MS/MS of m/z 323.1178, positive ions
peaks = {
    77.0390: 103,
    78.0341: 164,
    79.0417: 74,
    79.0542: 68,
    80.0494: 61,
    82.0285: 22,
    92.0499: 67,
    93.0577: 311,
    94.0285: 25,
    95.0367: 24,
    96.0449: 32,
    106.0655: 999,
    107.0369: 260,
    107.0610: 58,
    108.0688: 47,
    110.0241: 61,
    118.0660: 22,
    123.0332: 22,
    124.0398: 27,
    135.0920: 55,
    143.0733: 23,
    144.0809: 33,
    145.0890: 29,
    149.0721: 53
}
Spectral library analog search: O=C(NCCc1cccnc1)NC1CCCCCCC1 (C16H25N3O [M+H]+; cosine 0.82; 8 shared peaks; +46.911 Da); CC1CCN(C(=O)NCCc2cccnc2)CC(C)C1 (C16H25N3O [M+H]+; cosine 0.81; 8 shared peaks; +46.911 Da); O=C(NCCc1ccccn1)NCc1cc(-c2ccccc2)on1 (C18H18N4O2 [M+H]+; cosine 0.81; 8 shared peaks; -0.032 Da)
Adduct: [M+H]+
MolecularFormula: C14H18N4O3S
Which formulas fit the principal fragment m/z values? 106.0655 C7H8N+; 93.0577 C6H7N+; 79.0417 C5H5N+; 78.0341 C5H4N+; 77.0390 C6H5+
Q: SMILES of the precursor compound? CNS(=O)(=O)c1cc(C(=O)NCCc2cccnc2)n(C)c1
Instrument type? Bruker timsTOF Pro 2
Energy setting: 60 eV
Collision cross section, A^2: 165.0
